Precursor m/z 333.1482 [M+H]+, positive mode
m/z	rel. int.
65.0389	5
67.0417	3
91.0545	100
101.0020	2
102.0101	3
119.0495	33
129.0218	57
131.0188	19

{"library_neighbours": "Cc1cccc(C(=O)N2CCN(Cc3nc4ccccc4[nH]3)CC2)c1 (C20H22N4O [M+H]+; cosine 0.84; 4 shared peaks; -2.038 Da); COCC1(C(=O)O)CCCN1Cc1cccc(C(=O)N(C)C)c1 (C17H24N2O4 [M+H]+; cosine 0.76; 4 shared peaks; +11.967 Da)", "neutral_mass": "332.1404", "formula": "C17H21ClN4O", "fragments": "129.0218 C5H6ClN2+, 119.0495 C8H7O+, 91.0545 C7H7+, 67.0417 C4H5N+, 65.0389 C5H5+", "smiles": "Cc1ccc(C(=O)N2CCN(Cc3c(Cl)cnn3C)CC2)cc1", "instrument": "Bruker timsTOF Pro 2", "collision_energy": "60 eV", "ccs": "183.2"}
